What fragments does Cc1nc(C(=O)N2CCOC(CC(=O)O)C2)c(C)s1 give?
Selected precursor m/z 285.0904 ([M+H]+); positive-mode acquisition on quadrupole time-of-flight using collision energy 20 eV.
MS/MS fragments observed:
MAJOR, above 30% of base peak:
140.0175,285.0910
MODERATE, 5-30%:
110.0609,158.0277,225.0699
MINOR, below 5%:
128.0709
CCS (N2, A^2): 158.9
